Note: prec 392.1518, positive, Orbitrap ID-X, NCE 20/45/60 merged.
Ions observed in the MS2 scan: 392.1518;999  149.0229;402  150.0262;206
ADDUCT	[M+Na]+
CANDIDATE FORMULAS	C20H29Cl2NO (-0.1 ppm), C19H23N5OS (+0.7 ppm), C16H30ClFNO3P (-2.7 ppm); 31 CHNOPSFCl formulas within 5 ppm
FORMULA	C19H23N5OS
GROUPS	amide, aniline nitrogen, benzene ring, pyrazole, thiazole
SMILES	Cc1cc(C)n(-c2nc(CCNC(=O)c3cccc(N(C)C)c3)cs2)n1
